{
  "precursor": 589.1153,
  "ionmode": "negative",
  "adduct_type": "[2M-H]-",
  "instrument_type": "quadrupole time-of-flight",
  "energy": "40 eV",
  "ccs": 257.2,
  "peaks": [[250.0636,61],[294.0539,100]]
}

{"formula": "C14H14ClNO4", "smiles": "O=C(O)c1cc(Cl)cc(NC(=O)C2CC3CCC2O3)c1", "name": "3-chloro-5-{7-oxabicyclo[2.2.1]heptane-2-amido}benzoic acid"}
